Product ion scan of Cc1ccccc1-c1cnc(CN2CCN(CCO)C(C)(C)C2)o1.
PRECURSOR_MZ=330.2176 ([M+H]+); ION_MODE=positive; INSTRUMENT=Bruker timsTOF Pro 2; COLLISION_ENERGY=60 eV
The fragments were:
(70.065 14)[C4H8N+]  (82.065 4)[C5H8N+]  (84.081 11)[C5H10N+]  (88.076 14)[C4H10NO+]  (91.054 36)[C7H7+]  (96.081 4)[C6H10N+]  (97.076 5)[C5H9N2+]  (97.088 4)[C6H11N+]  (98.097 18)[C6H12N+]  (100.076 5)[C5H10NO+]  (102.091 4)[C5H12NO+]  (112.112 13)[C7H14N+]  (114.091 8)[C6H12NO+]  (115.054 59)  (117.070 100)  (119.049 22)
